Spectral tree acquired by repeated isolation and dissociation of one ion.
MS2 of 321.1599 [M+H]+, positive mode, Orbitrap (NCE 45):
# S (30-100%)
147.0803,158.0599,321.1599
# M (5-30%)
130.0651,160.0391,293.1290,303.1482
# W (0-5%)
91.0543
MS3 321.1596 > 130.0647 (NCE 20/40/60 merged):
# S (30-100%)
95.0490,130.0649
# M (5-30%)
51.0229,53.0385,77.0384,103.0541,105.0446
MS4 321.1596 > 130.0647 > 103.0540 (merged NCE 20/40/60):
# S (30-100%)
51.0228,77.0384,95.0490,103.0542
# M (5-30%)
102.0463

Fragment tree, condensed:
C20H21N2O2+ -(C11H13NO2)-> C9H8N+ -(CHN)-> C8H7+
Empirical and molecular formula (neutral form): C20H20N2O2. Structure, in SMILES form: CCCc1ccc(C(=O)NCc2ccc(-c3ccoc3)nc2)cc1.
